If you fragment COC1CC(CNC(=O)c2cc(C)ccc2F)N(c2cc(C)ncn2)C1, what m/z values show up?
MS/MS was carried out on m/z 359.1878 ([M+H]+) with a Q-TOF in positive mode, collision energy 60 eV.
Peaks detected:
mz=80.050 int=4 "C5H6N+"
mz=82.053 int=4
mz=83.029 int=10
mz=93.045 int=16 "C5H5N2+"
mz=107.061 int=9
mz=109.047 int=63
mz=122.072 int=8 "C6H8N3+"
mz=133.072 int=6
mz=134.072 int=62
mz=137.040 int=100 "C8H6FO+"
mz=146.073 int=7
mz=147.093 int=4
mz=150.067 int=4
mz=159.080 int=7 "C11H11O+"
mz=174.104 int=30
mz=206.130 int=4
